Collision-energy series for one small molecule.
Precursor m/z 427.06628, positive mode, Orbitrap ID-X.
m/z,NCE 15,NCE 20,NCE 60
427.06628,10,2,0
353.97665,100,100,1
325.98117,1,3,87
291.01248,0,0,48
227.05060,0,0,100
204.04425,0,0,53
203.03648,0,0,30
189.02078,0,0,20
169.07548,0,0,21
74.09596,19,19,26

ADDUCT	[M+H]+
FORMULA	C17H19ClN4O3S2
SMILES	CCN(CC)C(=O)CSc1ncc2c(n1)-c1cc(Cl)ccc1N(C)S2(=O)=O
